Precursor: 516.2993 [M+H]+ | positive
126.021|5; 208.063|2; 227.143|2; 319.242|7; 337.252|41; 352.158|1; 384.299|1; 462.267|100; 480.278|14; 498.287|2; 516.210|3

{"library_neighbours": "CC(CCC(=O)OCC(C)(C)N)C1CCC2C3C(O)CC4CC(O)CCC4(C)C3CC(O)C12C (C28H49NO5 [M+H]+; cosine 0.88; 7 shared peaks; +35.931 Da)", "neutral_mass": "515.2917", "formula": "C26H45NO7S", "neutral_losses": "H4O2 (two waters) to 480.278", "class": "Steroids and steroid derivatives", "np_class": "Terpenoids; Steroids", "name": "Taurocholic acid", "smiles": "CC(CCC(=O)NCCS(=O)(=O)O)C1CCC2C3C(O)CC4CC(O)CCC4(C)C3CC(O)C12C", "main_family": "Hominidae", "instrument": "Orbitrap ID-X", "collision_energy": "20% (normalized)"}
